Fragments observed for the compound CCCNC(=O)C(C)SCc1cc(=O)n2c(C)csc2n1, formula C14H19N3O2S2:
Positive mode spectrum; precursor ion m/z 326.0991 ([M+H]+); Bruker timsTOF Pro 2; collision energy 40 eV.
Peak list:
Strong, over 30%: m/z 152.0410 [C7H8N2S+],177.0481,180.0361 [C8H8N2OS+],183.0043 [C7H7N2S2+],205.0431,211.0002 [C8H7N2OS2+],239.0309 [C10H11N2OS2+]
Medium, 5 to 30%: m/z 86.0972 [C5H12N+],115.0334,139.0326 [C6H7N2S+],151.0334 [C7H7N2S+],168.9896 [C6H5N2S2+],179.0275 [C8H7N2OS+],211.0370 [C9H11N2S2+]
Weak, up to 5%: m/z 113.0173,178.0555
CCS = 172.7
